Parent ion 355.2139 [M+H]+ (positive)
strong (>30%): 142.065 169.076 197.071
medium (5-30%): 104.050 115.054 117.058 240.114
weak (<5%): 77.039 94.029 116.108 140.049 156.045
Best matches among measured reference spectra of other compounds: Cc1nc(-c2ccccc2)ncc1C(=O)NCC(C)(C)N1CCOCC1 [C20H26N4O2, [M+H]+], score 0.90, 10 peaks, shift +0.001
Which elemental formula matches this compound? C20H26N4O2
Interpreted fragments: 240.114 C14H14N3O+, 197.071 C12H9N2O+, 169.076 C11H9N2+
What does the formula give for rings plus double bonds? 10
Proposed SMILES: C(CNC(=O)c1cnc(-c2ccccc2)nc1C)N1CCOC(C)(C)C1
Which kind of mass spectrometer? Bruker timsTOF Pro 2
Energy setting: 60 eV
CCS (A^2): 194.9
